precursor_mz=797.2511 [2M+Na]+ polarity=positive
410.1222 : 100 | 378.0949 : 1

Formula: C20H21NO7
Fragment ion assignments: 410.1222 C20H21NNaO7+
Functional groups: ester, amide, methoxy, benzene ring
Can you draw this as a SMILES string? COC(=O)c1ccc(OC)cc1OCC(=O)Nc1ccc2c(c1)OCCCO2
Which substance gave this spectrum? methyl 2-{[(3,4-dihydro-2H-1,5-benzodioxepin-7-yl)carbamoyl]methoxy}-4-methoxybenzoate
Instrument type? Bruker timsTOF Pro 2
Which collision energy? stepped 20/40/60 eV
Collision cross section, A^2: 274.4
